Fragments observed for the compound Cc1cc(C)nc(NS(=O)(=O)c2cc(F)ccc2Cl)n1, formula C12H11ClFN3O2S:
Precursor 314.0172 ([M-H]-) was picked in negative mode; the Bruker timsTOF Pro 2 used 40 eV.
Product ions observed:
Mz=77.965 | rel=7 | ann=NO2S-
Mz=105.045 | rel=21 | ann=C6H5N2-
Mz=106.041 | rel=27 | ann=C5H4N3-
Mz=108.024 | rel=8
Mz=122.072 | rel=100 | ann=C6H8N3-
Mz=144.002 | rel=57
Mz=144.987 | rel=5
Mz=214.078 | rel=3
